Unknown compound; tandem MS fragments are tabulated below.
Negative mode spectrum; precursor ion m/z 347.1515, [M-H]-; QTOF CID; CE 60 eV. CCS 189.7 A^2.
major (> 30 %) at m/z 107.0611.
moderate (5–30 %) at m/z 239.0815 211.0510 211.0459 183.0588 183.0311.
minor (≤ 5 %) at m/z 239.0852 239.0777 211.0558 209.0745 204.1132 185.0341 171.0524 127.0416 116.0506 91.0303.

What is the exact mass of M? 348.1586. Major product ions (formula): 239.0815 C14H11N2O2-, 211.0510 C12H7N2O2-, 204.1132 C11H14N3O-, 107.0611 C6H7N2-, 91.0303 C5H3N2-. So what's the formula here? C20H20N4O2. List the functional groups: amide, benzene ring, pyridine, indole, pyrrolidine. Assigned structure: Cc1cccc(NC(=O)C2CCCN2C(=O)c2cccc3[nH]ccc23)n1. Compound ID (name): (2S)-1-(1H-indole-4-carbonyl)-N-(6-methylpyridin-2-yl)pyrrolidine-2-carboxamide.
